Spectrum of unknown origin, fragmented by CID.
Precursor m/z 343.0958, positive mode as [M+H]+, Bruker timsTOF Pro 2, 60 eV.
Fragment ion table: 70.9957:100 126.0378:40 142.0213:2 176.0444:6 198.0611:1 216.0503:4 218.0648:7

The [M+H]+ assignment implies a neutral mass of 343.0958 - 1.0073 = 342.0885 Da.
Mass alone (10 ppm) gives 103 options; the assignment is C13H13F3N6S, error +3.1 ppm, RDBE 9.
Main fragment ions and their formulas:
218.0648 C7H7F3N5+, loss of C6H7NS
216.0503 C7H5F3N5+, loss of C6H9NS
126.0378 C6H8NS+, loss of C7H6F3N5
Fragmentation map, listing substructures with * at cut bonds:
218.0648 *N(C)c1cc(C(F)(F)F)nc2ncnn12
216.0503 *N(C)c1cc(C(F)(F)F)nc2ncnn12
126.0378 *Cc1csc(CC)n1
Spectrum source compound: c1(CC)nc(CN(C)c2cc(C(F)(F)F)nc3ncnn23)cs1, C13H13F3N6S.
